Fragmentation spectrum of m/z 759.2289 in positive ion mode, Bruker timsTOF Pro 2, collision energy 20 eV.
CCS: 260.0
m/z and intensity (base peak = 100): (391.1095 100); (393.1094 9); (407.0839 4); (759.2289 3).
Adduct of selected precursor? [2M+Na]+
What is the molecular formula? C20H20N2O3S
